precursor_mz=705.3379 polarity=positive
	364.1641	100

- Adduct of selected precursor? [2M+Na]+
- Chemical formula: C19H23N3O3
- Which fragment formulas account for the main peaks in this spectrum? 364.1641 C19H23N3NaO3+
- MS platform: Bruker timsTOF Pro 2
- Collision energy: 60 eV
- Collision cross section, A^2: 268.8
